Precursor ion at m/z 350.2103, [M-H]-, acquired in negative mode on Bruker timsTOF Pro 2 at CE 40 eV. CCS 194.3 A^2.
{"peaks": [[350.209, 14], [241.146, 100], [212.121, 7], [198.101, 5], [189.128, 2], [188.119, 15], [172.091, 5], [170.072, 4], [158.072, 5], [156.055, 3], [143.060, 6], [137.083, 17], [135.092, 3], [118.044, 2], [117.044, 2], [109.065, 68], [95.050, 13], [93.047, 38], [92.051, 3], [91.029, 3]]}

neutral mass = 351.2171
precursor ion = C19H24N7-
fragments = 241.146 C14H17N4-, 109.065 C5H7N3-, 93.047 C5H5N2-
formula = C19H25N7
rdbe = 11
groups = tertiary amine, pyridine, pyrazole
smiles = CCc1nc(CN2Cc3cnn(-c4ccncc4)c3CC(C)(C)C2)n[nH]1
